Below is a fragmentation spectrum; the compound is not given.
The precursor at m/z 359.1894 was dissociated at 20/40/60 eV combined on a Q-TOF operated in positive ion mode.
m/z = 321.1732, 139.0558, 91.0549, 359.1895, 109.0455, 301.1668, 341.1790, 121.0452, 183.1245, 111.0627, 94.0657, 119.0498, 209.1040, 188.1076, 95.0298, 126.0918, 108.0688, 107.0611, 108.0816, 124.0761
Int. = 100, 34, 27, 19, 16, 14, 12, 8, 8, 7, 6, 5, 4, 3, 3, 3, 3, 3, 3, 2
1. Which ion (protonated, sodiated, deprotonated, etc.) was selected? [M+H]+
2. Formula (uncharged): C16H24F2N4O3
3. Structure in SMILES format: COC1CN(C(=O)C(F)(F)C2(O)CCCCC2)CC1c1cn(C)nn1
